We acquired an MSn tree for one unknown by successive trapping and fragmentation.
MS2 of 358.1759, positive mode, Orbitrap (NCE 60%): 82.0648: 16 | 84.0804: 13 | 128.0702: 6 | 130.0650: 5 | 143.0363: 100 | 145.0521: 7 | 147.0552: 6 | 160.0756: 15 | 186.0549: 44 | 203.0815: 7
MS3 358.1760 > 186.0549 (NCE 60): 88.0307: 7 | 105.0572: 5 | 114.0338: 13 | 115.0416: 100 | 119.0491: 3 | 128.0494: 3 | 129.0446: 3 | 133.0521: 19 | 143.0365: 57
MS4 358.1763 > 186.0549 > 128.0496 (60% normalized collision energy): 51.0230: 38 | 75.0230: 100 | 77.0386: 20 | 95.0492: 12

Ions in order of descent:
C19H24N3O4+ -(C8H16N2O2)-> C11H8NO2+ -(C2H2O2)-> C9H6N+
Q: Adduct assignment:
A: [M+H]+
Q: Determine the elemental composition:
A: C19H23N3O4
Q: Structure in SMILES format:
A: CCOC(=O)N1CCC(NC(=O)c2c(OC)cnc3ccccc23)CC1
